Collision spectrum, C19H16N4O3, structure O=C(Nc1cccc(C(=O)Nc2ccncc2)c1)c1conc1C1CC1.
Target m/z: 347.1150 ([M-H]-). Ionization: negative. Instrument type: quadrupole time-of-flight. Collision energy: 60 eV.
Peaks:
# MINOR, ≤ 5 %
195.057 [C12H7N2O-] / 210.067 [C12H8N3O-]
# INTERMEDIATE, 5–30 %
119.025 [C6H3N2O-] / 167.062 [C11H7N2-] / 212.083 [C12H10N3O-]
# DOMINANT, > 30 %
92.051 [C6H6N-] / 93.047 [C5H5N2-] / 169.077 [C11H9N2-]
